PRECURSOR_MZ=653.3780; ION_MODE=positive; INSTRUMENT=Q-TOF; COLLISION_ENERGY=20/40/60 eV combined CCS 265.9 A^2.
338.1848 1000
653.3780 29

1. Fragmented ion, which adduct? [2M+Na]+
2. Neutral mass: 315.1947
3. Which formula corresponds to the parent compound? C18H25N3O2
